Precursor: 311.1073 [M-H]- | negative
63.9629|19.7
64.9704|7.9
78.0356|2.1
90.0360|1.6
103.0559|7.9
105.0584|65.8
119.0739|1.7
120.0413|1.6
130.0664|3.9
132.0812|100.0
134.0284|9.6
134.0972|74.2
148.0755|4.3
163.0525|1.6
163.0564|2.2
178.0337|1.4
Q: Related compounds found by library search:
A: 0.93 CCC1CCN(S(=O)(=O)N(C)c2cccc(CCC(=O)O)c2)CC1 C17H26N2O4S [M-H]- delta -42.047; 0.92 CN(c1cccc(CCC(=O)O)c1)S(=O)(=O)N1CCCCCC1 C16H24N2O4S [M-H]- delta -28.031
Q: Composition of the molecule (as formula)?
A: C14H20N2O4S
Q: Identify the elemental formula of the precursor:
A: C14H19N2O4S-
Q: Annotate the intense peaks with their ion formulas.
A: 134.0972 C9H12N-; 132.0812 C9H10N-; 105.0584 C7H7N-
Q: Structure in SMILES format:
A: CN(c1cccc(CCC(=O)O)c1)S(=O)(=O)N1CCCC1
Q: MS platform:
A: Bruker timsTOF Pro 2
Q: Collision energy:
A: 60 eV
Q: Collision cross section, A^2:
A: 166.1
